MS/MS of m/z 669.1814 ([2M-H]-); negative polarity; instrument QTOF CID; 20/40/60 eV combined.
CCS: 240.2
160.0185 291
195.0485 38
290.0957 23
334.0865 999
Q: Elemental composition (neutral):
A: C15H17N3O4S
Q: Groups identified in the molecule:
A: carboxylic acid, sulfonamide, benzene ring, pyrazole
Q: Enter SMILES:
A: Cn1cc(NS(=O)(=O)c2cc(C(=O)O)cc3c2CCCC3)cn1
